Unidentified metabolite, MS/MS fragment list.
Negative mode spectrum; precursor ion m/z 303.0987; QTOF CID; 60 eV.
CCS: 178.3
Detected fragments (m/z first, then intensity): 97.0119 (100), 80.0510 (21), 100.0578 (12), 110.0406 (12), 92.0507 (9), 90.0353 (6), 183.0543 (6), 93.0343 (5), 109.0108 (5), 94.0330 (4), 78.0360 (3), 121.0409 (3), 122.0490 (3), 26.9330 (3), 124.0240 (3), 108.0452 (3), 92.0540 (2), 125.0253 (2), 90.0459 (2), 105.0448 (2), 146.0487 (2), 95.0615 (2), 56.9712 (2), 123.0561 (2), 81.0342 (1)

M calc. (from [M-H]-): 303.0987 + 1.0073 = 304.1060 Da
Formula: C13H18F2N2O2S, +0.9 ppm, RDBE 5 (one of 50 candidates at 10 ppm).
Top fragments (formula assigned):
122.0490 C6H6N2O-, loss of C7H11F2OS
110.0406 C6H5FN-, loss of C7H12FNO2S
100.0578 C5H7FN-, loss of C8H10FNO2S
97.0119 C5H5S-, loss of C8H12F2N2O2
80.0510 C5H6N-, loss of C8H11F2NO2S
Rough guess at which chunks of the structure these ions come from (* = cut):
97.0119 *c1ccc(C)s1
Match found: C13H18F2N2O2S / Cc1ccc(CNC(=O)N2CCC(F)(F)C(CO)C2)s1
